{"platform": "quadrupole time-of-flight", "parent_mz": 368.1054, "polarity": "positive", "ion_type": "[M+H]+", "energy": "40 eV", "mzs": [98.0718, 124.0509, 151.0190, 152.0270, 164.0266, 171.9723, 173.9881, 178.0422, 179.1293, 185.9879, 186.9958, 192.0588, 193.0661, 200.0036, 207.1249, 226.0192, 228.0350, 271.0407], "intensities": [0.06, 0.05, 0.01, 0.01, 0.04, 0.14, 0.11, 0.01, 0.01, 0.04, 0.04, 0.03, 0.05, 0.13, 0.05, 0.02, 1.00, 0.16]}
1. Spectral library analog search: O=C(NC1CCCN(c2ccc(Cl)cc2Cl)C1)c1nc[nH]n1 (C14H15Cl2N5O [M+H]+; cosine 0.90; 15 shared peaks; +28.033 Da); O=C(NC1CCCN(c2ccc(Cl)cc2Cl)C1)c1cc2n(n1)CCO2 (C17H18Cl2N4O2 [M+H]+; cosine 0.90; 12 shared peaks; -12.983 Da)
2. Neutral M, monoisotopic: 367.0967
3. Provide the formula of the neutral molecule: C16H19Cl2N5O
4. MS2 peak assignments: 271.0407 C12H13Cl2N2O+, 228.0350 C11H12Cl2N+, 200.0036 C9H8Cl2N+, 173.9881 C7H6Cl2N+, 171.9723 C7H4Cl2N+
5. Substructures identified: amide; aniline nitrogen; benzene ring; piperidine; aryl chloride
6. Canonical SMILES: Cc1nc(C(=O)NC2CCCN(c3ccc(Cl)cc3Cl)C2)n(C)n1
7. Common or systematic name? N-[1-(2,4-dichlorophenyl)piperidin-3-yl]-1,3-dimethyl-1H-1,2,4-triazole-5-carboxamide
